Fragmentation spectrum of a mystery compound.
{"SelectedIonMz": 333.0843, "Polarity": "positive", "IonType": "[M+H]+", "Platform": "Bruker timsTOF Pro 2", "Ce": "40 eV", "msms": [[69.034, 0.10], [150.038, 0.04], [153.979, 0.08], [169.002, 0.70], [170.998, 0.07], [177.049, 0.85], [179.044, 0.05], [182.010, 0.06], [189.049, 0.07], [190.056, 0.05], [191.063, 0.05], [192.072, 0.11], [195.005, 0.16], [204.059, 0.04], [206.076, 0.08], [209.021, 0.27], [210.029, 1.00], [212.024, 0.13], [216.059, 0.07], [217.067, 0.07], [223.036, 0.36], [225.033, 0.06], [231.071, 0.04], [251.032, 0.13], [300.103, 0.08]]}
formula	C15H16N4OS2
groups	thioether, thiophene, pyrimidine
smiles	Cc1nc(SCc2nnc(C3CC3)o2)c2c(C)c(C)sc2n1
name	2-cyclopropyl-5-[({2,5,6-trimethylthieno[2,3-d]pyrimidin-4-yl}sulfanyl)methyl]-1,3,4-oxadiazole
